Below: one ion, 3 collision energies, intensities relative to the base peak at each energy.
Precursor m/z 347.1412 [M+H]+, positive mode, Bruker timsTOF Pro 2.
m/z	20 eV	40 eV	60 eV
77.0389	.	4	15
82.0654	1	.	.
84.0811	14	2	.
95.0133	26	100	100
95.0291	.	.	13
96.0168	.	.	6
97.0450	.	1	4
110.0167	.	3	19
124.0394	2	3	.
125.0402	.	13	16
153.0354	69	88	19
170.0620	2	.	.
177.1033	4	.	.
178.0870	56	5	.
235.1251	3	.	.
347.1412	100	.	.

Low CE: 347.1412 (C18H20FN2O4+) most intense. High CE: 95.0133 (C5H3O2+) most intense.
Question: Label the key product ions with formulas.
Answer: 153.0354 C8H6FO2+; 125.0402 C7H6FO+; 110.0167 C6H3FO+; 95.0291 C6H4F+; 95.0133 C5H3O2+; 84.0811 C5H10N+; 77.0389 C6H5+
Question: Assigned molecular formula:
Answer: C18H19FN2O4
Question: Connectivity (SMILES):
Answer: COc1cccc(C(=O)NC2CCN(C(=O)c3ccoc3)CC2)c1F
Question: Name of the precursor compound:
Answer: 2-fluoro-N-[1-(furan-3-carbonyl)piperidin-4-yl]-3-methoxybenzamide
